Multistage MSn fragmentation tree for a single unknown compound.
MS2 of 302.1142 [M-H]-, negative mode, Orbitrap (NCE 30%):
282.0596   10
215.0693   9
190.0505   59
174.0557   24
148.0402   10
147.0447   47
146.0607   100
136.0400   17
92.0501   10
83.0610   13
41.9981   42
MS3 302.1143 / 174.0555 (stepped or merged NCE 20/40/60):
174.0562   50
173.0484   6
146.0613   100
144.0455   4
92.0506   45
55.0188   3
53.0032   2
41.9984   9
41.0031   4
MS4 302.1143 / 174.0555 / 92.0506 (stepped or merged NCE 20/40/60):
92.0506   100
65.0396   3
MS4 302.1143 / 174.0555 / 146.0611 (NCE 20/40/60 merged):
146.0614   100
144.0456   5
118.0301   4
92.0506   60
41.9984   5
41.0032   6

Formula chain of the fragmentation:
C15H16N3O4-, minus C5H8N2O2 gives C10H8NO2-, minus C4H2O2 gives C6H6N-
C15H16N3O4-, minus C5H8N2O2 gives C10H8NO2-, minus CO gives C9H8NO-
1. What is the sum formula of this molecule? C15H17N3O4
2. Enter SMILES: CC(C)c1noc(CCC(=O)Nc2ccc(C(=O)O)cc2)n1
